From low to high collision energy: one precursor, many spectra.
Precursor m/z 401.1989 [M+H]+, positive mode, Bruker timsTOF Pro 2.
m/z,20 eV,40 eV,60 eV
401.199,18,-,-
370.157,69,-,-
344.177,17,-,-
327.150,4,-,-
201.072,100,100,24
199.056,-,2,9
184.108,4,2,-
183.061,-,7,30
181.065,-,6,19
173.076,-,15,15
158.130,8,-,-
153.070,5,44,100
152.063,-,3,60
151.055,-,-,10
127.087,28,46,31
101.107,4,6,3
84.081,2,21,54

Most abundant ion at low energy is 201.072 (C13H10FO+); at high energy it is 153.070 (C12H9+).
Formula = C21H25FN4O3
Smiles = CNC(=O)NC1CCN(C(=O)NCc2ccccc2Oc2cccc(F)c2)CC1
Name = N-{[2-(3-fluorophenoxy)phenyl]methyl}-4-[(methylcarbamoyl)amino]piperidine-1-carboxamide
